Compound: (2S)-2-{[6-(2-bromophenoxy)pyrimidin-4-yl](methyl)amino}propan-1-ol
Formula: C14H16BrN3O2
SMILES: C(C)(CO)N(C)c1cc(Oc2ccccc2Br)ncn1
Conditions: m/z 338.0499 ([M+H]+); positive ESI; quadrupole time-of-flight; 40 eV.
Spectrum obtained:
s > 30 %: m/z 280.009; 200.082
m 5–30 %: m/z 198.987; 81.046; 338.051; 82.030; 173.071; 252.998; 292.009; 173.095; 139.087
w ≤ 5 %: m/z 228.113; 235.972; 172.087; 172.064; 152.082; 258.124
